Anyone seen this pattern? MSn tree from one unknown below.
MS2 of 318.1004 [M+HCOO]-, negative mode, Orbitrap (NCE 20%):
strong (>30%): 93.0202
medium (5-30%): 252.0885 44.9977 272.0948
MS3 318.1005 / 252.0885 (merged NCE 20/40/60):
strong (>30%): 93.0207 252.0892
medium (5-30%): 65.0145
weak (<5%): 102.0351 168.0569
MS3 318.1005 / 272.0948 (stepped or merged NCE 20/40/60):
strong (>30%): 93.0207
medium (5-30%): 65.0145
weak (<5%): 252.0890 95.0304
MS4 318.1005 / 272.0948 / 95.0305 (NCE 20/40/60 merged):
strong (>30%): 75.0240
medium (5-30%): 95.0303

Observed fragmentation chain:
C14H13FN5O3-, minus CH3FO2 gives C13H10N5O-
C14H13FN5O3-, minus CH2O2 gives C13H11FN5O-, minus C7H7N5O gives C6H4F-
Composition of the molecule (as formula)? C13H12FN5O
Give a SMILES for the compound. CN(Cc1ccccc1F)C(=O)Cn1cnc(C#N)n1
